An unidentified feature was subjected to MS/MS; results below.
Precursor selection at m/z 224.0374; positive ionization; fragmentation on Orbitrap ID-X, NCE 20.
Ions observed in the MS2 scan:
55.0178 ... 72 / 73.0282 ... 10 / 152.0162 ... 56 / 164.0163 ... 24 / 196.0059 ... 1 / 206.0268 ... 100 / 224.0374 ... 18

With [M+H]+ as the ion type, we get M = 224.0374 - 1.0073 = 223.0301.
Q: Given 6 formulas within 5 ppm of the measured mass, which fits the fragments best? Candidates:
C10H9NO3S -0.9 ppm, 100%
C8H3F2N5O -2.0 ppm, 65%
C5H10ClN5OS +3.0 ppm, 27%
C7H7F2NO5 +4.0 ppm, 31%
The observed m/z 152.0162 matches C7H6NOS+, which is contained in C10H9NO3S and absent from C8H3F2N5O.
Best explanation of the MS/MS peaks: C10H9NO3S (-0.9 ppm, RDBE 7).
Fragment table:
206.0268 C10H8NO2S+, loss of water (H2O)
164.0163 C8H6NOS+, loss of acetic acid (C2H4O2)
152.0162 C7H6NOS+, loss of C3H4O2
73.0282 C3H5O2+, loss of C7H5NOS
55.0178 C3H3O+, loss of C7H7NO2S
Annotated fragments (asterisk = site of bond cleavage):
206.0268 *C(=O)CCn1sc2ccccc2c1=O
164.0163 *Cn1sc2ccccc2c1=O
152.0162 *n1sc2ccccc2c1=O
73.0282 *CCC(=O)O
Record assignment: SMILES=O=C(O)CCn1sc2ccccc2c1=O; formula=C10H9NO3S
